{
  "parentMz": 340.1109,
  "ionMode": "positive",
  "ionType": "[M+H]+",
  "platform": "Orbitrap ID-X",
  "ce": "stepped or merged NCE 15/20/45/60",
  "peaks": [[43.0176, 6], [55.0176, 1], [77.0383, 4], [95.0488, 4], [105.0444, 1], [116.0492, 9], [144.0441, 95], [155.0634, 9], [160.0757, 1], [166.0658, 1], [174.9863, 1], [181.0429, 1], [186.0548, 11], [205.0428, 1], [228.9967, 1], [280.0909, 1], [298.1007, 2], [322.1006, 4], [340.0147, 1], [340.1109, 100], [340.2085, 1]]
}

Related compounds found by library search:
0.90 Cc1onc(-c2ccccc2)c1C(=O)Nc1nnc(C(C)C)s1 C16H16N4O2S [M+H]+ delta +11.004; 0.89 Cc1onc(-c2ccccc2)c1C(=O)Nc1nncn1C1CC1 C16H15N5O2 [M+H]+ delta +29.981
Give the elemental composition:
C18H17N3O2S
Hallmark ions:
77.0383 = phenyl
Functional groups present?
amide, benzene ring, thiazole
Report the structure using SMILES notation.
c1(-c2noc(C)c2C(=O)Nc2nc3c(s2)CCCC3)ccccc1
